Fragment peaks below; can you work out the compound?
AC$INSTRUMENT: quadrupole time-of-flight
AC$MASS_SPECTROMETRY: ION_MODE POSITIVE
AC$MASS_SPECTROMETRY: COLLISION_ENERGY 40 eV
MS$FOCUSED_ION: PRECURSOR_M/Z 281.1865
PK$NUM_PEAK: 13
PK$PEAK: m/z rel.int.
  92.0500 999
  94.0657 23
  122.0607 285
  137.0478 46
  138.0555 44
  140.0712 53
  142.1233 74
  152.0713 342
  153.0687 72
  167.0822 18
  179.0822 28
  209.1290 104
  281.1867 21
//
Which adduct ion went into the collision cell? [M+H]+
Neutral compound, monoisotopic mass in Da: 280.1787
Best-matching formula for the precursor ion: C15H25N2O3+
Suggest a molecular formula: C15H24N2O3
Which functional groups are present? methoxy; tertiary amine; pyridine; morpholine
Suggested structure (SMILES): COc1ccnc(CN2CC(C)OCC2(C)C)c1OC
What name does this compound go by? 4-[(3,4-dimethoxypyridin-2-yl)methyl]-2,5,5-trimethylmorpholine
